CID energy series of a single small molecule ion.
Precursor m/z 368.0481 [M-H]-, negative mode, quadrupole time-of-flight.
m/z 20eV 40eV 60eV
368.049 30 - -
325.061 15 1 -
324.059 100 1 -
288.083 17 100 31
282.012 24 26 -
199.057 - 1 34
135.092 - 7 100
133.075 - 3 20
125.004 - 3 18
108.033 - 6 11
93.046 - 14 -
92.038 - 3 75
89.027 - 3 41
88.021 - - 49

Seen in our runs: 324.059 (C14H15ClN3O2S-) tops the low-energy scan, 135.092 (C8H11N2-) tops the high-energy scan.
{"formula": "C15H16ClN3O4S", "smiles": "N(c1ccc(Cl)c(C(=O)O)c1)S(=O)(=O)c1cn2c(n1)CCCC2C"}
